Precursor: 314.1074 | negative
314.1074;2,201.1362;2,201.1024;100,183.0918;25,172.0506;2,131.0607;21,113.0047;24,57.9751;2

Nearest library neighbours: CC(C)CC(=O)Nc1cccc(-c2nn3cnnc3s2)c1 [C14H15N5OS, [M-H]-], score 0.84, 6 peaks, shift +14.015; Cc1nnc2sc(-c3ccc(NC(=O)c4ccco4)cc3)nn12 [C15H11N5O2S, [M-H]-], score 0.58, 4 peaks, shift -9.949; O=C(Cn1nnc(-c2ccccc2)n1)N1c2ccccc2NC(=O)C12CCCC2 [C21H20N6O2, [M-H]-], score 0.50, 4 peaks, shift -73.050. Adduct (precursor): [M-H]-. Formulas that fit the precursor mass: C11H22FNO6S (-1.6 ppm), C15H17N5OS (-2.2 ppm), C16H18N3O2P (+3.2 ppm), C7H16ClF2N9O (+3.9 ppm); 20 CHNOPSFCl formulas within 5 ppm. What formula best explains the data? C15H17N5OS. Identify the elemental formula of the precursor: C15H16N5OS-. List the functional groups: amide, benzene ring. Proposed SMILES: Cc1cc(-c2nn3c(C)nnc3s2)ccc1NC(=O)C(C)C. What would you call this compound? 2-methyl-N-[2-methyl-4-(3-methyl[1,2,4]triazolo[3,4-b][1,3,4]thiadiazol-6-yl)phenyl]propanamide. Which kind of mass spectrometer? Orbitrap ID-X. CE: NCE 45.
